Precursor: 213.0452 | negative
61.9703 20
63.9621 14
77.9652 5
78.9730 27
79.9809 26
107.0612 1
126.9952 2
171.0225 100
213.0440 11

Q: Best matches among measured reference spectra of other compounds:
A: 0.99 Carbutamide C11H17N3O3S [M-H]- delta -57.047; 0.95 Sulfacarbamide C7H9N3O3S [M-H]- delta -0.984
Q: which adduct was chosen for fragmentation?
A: [M-H]-
Q: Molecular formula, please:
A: C7H10N4O2S
Q: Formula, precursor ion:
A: C7H9N4O2S-
Q: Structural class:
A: Benzene and substituted derivatives / Benzenesulfonamides
Q: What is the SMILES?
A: NC(N)=NS(=O)(=O)c1ccc(N)cc1
Q: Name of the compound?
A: sulfaguanidine
Q: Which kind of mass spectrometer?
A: Orbitrap ID-X, MSn scans merged into one pseudo-MS2
Q: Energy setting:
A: NCE 20/30/40/60 merged
